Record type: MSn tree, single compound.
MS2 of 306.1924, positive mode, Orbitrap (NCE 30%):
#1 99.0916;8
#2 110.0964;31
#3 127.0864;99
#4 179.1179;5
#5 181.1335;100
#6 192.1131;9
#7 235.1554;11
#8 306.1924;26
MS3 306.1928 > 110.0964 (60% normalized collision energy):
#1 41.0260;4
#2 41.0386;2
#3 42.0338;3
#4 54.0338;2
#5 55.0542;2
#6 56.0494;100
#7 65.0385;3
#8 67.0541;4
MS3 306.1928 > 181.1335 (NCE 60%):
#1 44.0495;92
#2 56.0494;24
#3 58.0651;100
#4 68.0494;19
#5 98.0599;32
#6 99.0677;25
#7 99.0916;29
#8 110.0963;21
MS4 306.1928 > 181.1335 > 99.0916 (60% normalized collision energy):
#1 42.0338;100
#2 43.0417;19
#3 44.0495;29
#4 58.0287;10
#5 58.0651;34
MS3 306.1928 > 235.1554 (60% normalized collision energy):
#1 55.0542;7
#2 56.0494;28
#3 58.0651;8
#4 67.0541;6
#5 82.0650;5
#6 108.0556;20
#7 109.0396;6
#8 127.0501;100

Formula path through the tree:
C15H24N5O2+ -(C8H12N4O2)-> C7H12N+
C15H24N5O2+ -(C5H7N3O)-> C10H17N2O+ -(C5H6O)-> C5H11N2+
C15H24N5O2+ -(C3H5NO)-> C12H19N4O+
Adduct	[M+H]+
Formula	C15H23N5O2
Smiles	N1(C2CCN(C)C2=O)CCC(NC(=O)c2cn(C)cn2)CC1
